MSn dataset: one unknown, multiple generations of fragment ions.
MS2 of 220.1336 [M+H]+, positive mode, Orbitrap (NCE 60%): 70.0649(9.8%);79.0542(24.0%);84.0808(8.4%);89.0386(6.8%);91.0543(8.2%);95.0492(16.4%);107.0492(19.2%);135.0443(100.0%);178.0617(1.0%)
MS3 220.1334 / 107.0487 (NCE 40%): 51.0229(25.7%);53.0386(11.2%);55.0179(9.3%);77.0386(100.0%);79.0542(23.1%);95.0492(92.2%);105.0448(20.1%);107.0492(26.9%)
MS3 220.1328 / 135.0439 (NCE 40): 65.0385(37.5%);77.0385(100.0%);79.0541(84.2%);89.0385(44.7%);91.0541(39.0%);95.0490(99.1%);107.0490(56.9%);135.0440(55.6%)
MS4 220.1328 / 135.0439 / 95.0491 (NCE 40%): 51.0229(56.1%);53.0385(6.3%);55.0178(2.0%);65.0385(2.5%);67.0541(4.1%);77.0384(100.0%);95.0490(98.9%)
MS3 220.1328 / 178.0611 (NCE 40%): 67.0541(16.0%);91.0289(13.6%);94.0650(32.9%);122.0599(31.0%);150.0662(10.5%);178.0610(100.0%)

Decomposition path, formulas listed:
C13H18NO2+, minus C6H11NO gives C7H7O+
C13H18NO2+, minus C5H11N gives C8H7O2+, minus C2O gives C6H7O+
Which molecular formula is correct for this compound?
C13H17NO2
Annotated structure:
O=C(O)c1cccc(CN2CCCCC2)c1
